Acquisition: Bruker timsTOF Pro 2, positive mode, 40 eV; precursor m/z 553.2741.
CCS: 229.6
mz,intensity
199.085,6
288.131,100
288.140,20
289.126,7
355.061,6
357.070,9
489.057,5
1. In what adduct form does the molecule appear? [2M+Na]+
2. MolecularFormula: C13H19N3O3
3. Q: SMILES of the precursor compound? Cc1cc(C(=O)N2CCC(C(=O)O)(C(C)C)C2)n[nH]1
4. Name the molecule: 1-(5-methyl-1H-pyrazole-3-carbonyl)-3-(propan-2-yl)pyrrolidine-3-carboxylic acid
